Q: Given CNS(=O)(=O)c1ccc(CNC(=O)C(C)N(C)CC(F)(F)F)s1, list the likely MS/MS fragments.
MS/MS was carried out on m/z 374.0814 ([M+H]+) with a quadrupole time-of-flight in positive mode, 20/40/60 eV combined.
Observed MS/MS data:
peaks = [
    (90.071, 0.021),
    (126.038, 0.154),
    (140.069, 1.000),
    (190.000, 0.075),
    (374.082, 0.031)
]
